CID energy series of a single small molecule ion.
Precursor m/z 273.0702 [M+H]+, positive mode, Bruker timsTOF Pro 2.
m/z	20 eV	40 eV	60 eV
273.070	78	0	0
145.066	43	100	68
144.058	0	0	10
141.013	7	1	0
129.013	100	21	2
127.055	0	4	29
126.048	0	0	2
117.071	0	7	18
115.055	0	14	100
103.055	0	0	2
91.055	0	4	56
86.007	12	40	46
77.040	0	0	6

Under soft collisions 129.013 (C4H5N2OS+) leads; under hard collisions 115.055 (C9H7+) leads.
1. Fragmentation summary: 145.066 C10H9O+, 129.013 C4H5N2OS+, 127.055 C10H7+, 117.071 C9H9+, 115.055 C9H7+, 91.055 C7H7+, 86.007 C3H4NS+
2. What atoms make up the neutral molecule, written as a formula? C14H12N2O2S
3. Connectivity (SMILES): Cc1c(CNC(=O)c2cncs2)oc2ccccc12
